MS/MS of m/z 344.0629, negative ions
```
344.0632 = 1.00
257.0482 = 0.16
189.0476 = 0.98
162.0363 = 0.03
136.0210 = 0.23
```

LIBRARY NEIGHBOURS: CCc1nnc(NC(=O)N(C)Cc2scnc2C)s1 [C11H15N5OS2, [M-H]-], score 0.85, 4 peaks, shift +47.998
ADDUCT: [M-H]-
CANDIDATE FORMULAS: C9H17ClF5N3OS (+0.2 ppm), C15H12FN5O2S (+1.7 ppm), C20H12FN3S (-9.9 ppm); 93 CHNOPSFCl formulas within 10 ppm
FORMULA: C15H12FN5O2S
PRECURSOR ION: C15H11FN5O2S-
FRAGMENTS: 189.0476 C10H6FN2O-
SMILES: CCc1nnc(NC(=O)c2ccc(=O)n(-c3ccc(F)cc3)n2)s1
INSTRUMENT: Bruker timsTOF Pro 2
COLLISION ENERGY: stepped 20/40/60 eV
CCS: 183.1
